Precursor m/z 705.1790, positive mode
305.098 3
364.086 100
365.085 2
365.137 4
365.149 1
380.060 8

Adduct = [2M+Na]+
Formula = C16H15N5O2S
Precursor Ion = C32H30N10NaO4S2+
Instrument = Bruker timsTOF Pro 2
Collision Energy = 20/40/60 eV combined
Ccs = 258.3
